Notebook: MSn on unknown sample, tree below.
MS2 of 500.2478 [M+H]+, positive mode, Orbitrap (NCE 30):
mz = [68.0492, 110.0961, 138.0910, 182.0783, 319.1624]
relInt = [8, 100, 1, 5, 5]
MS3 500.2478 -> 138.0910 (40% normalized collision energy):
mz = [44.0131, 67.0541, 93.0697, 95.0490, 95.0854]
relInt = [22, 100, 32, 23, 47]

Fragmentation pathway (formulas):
C23H33F3N5O4+ -(C15H21F3N4O3)-> C8H12NO+
formula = C23H32F3N5O4
smiles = CC(C)(C)C(NC(=O)C(F)(F)F)C(=O)N1CC2C(C1C(=O)NC(C#N)CC1CCNC1=O)C2(C)C
name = Nirmatrelvir
